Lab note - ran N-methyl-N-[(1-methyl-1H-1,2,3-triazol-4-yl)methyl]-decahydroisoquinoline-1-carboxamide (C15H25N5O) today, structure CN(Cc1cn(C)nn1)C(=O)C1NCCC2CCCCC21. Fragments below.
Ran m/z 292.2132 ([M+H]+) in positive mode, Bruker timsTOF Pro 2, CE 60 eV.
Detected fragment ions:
0-5%: [65.039 [C5H5+] 77.039 [C6H5+] 93.070 [C7H9+] 95.086 [C7H11+] 107.086 [C8H11+] 121.102 [C9H13+]]
5-30%: [79.055 [C6H7+] 81.070 [C6H9+]]
30-100%: [67.055 [C5H7+] 109.101 [C8H13+] 138.128 [C9H16N+]]
